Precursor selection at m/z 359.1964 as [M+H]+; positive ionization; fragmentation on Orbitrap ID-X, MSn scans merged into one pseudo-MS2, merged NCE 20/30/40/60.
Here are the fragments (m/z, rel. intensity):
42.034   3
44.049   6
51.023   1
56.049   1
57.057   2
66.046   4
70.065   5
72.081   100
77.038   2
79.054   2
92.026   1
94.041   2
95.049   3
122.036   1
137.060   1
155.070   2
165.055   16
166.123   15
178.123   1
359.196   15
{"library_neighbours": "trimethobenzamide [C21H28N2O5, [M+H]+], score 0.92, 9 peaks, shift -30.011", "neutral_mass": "358.1893", "formula": "C20H26N2O4", "class": "Benzoic acids and derivatives", "groups": "amide; methoxy; tertiary amine; benzene ring", "smiles": "COc1ccc(C(=O)NCc2ccc(OCCN(C)C)cc2)cc1OC", "name": "Itopride"}
